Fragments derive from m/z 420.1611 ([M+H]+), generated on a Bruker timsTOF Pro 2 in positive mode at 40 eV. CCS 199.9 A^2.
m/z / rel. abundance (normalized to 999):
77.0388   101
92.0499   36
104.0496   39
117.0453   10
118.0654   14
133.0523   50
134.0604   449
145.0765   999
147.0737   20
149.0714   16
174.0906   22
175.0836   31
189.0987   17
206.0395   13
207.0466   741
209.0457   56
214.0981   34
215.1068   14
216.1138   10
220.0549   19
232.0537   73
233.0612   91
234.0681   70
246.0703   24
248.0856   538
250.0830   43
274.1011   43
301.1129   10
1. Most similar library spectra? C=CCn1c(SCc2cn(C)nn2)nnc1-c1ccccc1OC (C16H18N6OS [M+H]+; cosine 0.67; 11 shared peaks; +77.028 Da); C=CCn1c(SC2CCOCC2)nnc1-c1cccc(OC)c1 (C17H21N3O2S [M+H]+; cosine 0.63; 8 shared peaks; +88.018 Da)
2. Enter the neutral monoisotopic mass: 419.1528
3. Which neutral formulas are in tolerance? C20H26ClN5OS (-2.0 ppm), C21H21N7OS (+2.4 ppm), C11H24F6N5O3P (+4.1 ppm), C15H23F6N5S (-9.6 ppm); 145 CHNOPSFCl formulas within 10 ppm
4. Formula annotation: C21H21N7OS
5. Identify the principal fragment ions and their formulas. 248.0856 C12H14N3OS+; 232.0537 C11H10N3OS+; 77.0388 C6H5+
6. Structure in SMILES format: C=CCn1c(SC(C)c2nnnn2-c2ccccc2)nnc1-c1ccc(OC)cc1
